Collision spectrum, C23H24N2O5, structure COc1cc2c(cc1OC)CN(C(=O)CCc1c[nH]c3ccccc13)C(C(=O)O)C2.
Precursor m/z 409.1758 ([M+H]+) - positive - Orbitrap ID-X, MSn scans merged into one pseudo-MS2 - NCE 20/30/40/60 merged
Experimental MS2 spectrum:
mz	relative abundance [%]
77.0385	31
91.0542	10
95.0491	16
103.0542	19
117.0573	20
130.0650	100
146.0600	30
160.0756	30
161.0834	42
184.0757	10
192.1018	83
238.1074	87
